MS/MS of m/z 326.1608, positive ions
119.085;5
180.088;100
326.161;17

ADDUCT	[M+H]+
NEUTRAL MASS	325.1539
FORMULA	C17H19N5O2
SMILES	Cc1cc(-c2nnc(NC(=O)Cc3ccc(C)c(C)c3)o2)n(C)n1
INSTRUMENT	Orbitrap ID-X
COLLISION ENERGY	15% (normalized)
